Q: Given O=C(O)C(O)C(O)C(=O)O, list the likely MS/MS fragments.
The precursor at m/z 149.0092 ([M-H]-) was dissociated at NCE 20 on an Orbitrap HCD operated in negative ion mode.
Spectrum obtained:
(43.019,11%) [C2H3O-] (59.013,27%) [C2H3O2-] (72.993,48%) [C2HO3-] (87.008,95%) [C3H3O3-] (103.003,19%) [C3H3O4-] (105.019,7%) [C3H5O4-] (149.009,100%) [C4H5O6-]
